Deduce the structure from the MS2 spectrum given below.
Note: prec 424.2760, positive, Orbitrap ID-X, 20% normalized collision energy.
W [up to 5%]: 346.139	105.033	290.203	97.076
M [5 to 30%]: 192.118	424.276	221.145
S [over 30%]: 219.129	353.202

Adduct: [M+H]+
Neutral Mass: 423.2686
Precursor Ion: C26H35FN3O+
Fragments: 353.202 C22H26FN2O+, 221.145 C13H18FN2+, 219.129 C13H16FN2+, 192.118 C12H15FN+
Neutral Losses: C4H9N (pyrrolidine) to 353.202
Formula: C26H34FN3O
Smiles: CC(CN1CCN(CC(c2ccc(F)cc2)N2CCCC2)CC1)C(=O)c1ccccc1
Name: 3-{4-[2-(4-fluorophenyl)-2-(1-pyrrolidinyl)ethyl]-1-piperazinyl}-2-methyl-1-phenyl-1-propanone
